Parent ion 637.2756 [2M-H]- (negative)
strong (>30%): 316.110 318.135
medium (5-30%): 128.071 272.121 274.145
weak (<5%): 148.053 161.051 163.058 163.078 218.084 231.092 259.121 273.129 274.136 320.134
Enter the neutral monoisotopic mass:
319.1420
Q: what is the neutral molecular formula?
C17H21NO5
Inferred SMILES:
COc1ccc2c(c1)CC(C(=O)N1CCCC(C(=O)O)C1)CO2
Which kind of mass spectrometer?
Bruker timsTOF Pro 2
Collision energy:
40 eV
CCS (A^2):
239.3
